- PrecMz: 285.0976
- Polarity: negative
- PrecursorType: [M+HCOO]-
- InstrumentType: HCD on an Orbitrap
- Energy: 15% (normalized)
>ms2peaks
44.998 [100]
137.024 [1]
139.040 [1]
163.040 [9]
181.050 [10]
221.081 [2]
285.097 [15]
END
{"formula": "C12H16O5", "smiles": "CC(C)(O)C1OC1C1=CC(=O)C2(C)OC2C1O", "name": "Acremine I"}
